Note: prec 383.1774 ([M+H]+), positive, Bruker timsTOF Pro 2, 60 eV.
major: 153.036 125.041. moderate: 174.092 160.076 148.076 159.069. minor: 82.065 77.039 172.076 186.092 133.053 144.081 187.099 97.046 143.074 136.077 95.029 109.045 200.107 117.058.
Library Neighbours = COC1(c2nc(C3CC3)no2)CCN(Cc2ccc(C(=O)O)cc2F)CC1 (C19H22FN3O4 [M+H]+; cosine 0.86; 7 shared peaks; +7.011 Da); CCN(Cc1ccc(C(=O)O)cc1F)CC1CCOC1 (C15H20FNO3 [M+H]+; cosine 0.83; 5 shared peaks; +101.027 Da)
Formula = C22H23FN2O3
Fragments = 174.092 C11H12NO+, 160.076 C10H10NO+, 153.036 C8H6FO2+, 148.076 C9H10NO+, 125.041 C7H6FO+
Name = 3-fluoro-4-{[4-(5-methoxy-1H-indol-3-yl)piperidin-1-yl]methyl}benzoic acid
Smiles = N1(Cc2ccc(C(=O)O)cc2F)CCC(c2c[nH]c3ccc(OC)cc23)CC1
